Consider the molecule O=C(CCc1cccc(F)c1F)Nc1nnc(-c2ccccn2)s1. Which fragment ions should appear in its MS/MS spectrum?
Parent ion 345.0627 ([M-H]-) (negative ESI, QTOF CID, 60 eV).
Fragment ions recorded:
strong (>30%): 161.0518 162.0369 [C9H5FNO-] 189.0469 169.0409
medium (5-30%): 209.0537 65.0165 134.0408 [C8H5FN-] 159.0392 159.0362 142.0286 [C9H4NO-] 113.0202 [C6H3F2-] 90.0345
weak (<5%): 145.0511 66.0000 144.0295 134.0484
CCS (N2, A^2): 181.1
